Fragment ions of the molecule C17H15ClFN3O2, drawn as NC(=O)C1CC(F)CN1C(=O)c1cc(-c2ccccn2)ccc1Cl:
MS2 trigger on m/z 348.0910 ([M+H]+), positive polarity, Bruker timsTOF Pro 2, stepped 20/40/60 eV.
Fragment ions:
(153.058, 20.4) (188.027, 78.1) (216.022, 100.0) (283.063, 2.3)[C16H12ClN2O+]
(303.070, 13.8)[C16H13ClFN2O+] (331.064, 10.2)[C17H13ClFN2O2+] (348.091, 6.0)[C17H16ClFN3O2+]
